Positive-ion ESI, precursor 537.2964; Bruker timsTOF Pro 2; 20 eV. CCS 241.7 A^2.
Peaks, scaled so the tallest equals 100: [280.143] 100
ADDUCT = [2M+Na]+
NEUTRAL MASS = 257.1528
FORMULA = C15H19N3O
FRAGMENTS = 280.143 C15H19N3NaO+
